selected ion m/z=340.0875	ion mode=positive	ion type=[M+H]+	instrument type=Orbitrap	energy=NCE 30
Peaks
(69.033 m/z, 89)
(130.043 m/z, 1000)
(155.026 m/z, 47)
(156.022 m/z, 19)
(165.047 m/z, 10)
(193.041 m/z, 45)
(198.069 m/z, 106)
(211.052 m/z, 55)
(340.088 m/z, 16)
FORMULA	C15H18ClN3O2S
GROUPS	amide; benzene ring; aryl chloride
NAME	4-(4-chloro-2-methylphenoxy)-N-(5-ethyl-1,3,4-thiadiazol-2-yl)butanamide
SMILES	CCc1nnc(NC(=O)CCCOc2ccc(Cl)cc2C)s1
